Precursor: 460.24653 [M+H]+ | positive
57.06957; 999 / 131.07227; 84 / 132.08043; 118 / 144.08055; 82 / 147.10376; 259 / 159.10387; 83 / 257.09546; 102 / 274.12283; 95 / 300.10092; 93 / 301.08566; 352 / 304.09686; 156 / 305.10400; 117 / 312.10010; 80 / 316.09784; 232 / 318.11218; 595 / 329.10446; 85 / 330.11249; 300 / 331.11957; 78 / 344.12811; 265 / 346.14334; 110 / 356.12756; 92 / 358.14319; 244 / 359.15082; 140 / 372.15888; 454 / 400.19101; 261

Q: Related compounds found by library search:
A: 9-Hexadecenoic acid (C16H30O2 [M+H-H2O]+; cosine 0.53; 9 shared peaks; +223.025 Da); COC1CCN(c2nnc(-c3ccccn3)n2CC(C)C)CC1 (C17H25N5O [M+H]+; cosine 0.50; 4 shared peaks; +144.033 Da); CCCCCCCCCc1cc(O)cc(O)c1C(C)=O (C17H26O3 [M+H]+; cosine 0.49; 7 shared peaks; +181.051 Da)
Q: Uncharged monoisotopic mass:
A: 459.2410
Q: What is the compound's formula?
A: C29H33NO4
Q: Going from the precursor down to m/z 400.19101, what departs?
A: C3H8O
Q: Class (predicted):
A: Benzenoids > Benzene and substituted derivatives > Terphenyls
Q: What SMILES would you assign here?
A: CC(C)(C)c1cc(-c2cc(-c3ccc(C(=O)O)cc3)ccc2OCCO)ccc1N1CCCC1
Q: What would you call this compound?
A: Trifarotene
Q: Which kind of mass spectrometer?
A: Orbitrap ID-X
Q: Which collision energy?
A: 60% (normalized)
